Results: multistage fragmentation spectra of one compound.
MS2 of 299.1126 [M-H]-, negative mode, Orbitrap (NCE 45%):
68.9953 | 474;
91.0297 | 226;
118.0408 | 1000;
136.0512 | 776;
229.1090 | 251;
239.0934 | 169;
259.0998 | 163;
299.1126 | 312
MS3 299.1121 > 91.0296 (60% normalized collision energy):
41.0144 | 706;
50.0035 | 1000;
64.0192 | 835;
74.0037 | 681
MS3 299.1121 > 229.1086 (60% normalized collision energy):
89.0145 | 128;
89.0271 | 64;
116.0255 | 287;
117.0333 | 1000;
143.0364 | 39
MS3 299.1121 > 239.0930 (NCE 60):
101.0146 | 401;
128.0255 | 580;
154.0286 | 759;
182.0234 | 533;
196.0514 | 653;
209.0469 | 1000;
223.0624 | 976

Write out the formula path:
C13H14F3N4O- -(CHF3)-> C12H13N4O-
C13H14F3N4O- -(F3H3)-> C13H11N4O-
1. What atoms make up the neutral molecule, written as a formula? C13H15F3N4O
2. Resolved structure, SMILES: CC(C)(C)C(NC(=O)c1ccnc2[nH]ncc12)C(F)(F)F
